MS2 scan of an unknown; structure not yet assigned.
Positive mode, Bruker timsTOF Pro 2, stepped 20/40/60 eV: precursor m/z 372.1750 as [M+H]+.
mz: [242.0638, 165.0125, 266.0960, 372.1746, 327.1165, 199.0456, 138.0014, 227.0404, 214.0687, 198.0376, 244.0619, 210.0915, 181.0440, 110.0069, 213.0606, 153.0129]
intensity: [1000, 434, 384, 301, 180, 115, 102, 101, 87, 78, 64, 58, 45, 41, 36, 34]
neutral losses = C2H7N (dimethylamine or ethylamine) to 327.1165
formula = C20H25N3O2S
smiles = CCNC(=O)CN(CC)C(=O)c1cccnc1Sc1ccc(C)cc1C
